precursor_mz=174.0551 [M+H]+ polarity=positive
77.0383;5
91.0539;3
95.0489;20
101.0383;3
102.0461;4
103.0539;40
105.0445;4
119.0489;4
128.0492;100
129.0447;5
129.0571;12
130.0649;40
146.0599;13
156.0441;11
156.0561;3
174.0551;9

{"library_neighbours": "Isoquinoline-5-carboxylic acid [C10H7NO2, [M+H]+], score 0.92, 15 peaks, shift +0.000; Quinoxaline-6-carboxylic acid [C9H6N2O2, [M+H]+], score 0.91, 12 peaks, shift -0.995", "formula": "C10H7NO2", "neutral_losses": "H2O (water) to 156.0441; CO (carbon monoxide) to 146.0599; CO2 (carbon dioxide) to 130.0649; CH2O2 (formic acid (or H2O + CO)) to 128.0492", "smiles": "O=C(O)c1cccc2ccncc12", "name": "Isoquinoline-8-carboxylic acid", "instrument": "Orbitrap ID-X", "collision_energy": "60% (normalized)"}
